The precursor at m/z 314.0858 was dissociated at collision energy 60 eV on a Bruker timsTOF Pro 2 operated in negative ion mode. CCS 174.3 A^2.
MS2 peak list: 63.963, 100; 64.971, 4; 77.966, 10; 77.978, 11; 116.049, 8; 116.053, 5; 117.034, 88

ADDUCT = [M-H]-
CANDIDATE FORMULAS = C17H17NO3S (+0.5 ppm), C10H17N7OS2 (-1.7 ppm), C13H16F2N3O2P (-5.5 ppm), C10H22NO6PS (+8.0 ppm); 49 CHNOPSFCl formulas within 10 ppm
FORMULA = C17H17NO3S
FRAGMENTS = 117.034 C8H5O-; 77.978 CH2O2S-; 63.963 O2S-
SMILES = CC(NS(=O)(=O)Cc1ccccc1)c1cc2ccccc2o1
